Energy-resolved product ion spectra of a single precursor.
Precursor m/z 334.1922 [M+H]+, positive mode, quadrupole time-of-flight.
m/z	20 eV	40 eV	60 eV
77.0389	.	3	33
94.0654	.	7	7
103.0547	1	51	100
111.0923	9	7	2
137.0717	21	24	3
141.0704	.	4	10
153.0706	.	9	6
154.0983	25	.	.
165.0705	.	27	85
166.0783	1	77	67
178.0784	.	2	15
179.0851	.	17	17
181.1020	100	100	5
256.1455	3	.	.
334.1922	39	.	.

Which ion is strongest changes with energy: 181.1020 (C14H13+) at the low end, 103.0547 (C8H7+) at the high end.
formula: C21H23N3O
smiles: N#CC1CCN(C(=O)NC(Cc2ccccc2)c2ccccc2)CC1
